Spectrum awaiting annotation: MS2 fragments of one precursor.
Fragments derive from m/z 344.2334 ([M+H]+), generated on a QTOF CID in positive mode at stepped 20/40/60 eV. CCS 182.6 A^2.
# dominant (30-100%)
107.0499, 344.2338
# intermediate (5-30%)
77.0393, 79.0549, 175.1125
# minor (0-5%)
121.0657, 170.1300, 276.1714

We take [M+H]+, so the intact neutral weighs 344.2334 - 1.0073 = 343.2261 Da.
19 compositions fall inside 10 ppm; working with C20H29N3O2 (+0.4 ppm; RDBE 8).
Formulas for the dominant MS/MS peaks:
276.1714 C15H22N3O2+, loss of C5H8
175.1125 C12H15O+, loss of C8H15N3O
107.0499 C7H7O+, loss of C13H23N3O
79.0549 C6H7+, loss of C14H23N3O2
77.0393 C6H5+, loss of C14H25N3O2; phenyl
Cleavage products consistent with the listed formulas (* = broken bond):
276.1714 *Oc1ccccc1CN1CCC(N2CCNC2=O)CC1
175.1125 *Cc1ccccc1OC1CCCC1
107.0499 *Cc1ccccc1O*
79.0549 *c1ccccc1*
These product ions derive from O=C1NCCN1C1CCN(Cc2ccccc2OC2CCCC2)CC1, molecular formula C20H29N3O2.
